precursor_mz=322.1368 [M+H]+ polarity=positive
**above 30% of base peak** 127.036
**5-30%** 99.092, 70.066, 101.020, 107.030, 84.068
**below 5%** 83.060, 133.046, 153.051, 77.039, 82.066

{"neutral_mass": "321.1289", "candidate_formulas": "C10H23Cl2F2N5 (-1.0 ppm), C16H17F2N3O2 (+2.0 ppm), C11H15F4N7 (-9.3 ppm); 41 CHNOPSFCl formulas within 10 ppm", "formula": "C16H17F2N3O2", "fragments": "127.036 C7H5F2+; 107.030 C7H4F+; 99.092 C5H11N2+; 84.068 C4H8N2+; 70.066 C4H8N+", "smiles": "O=C(Cc1cccc(F)c1F)N1CCN(Cc2ccon2)CC1", "instrument": "Bruker timsTOF Pro 2", "collision_energy": "60 eV", "ccs": "173.2"}
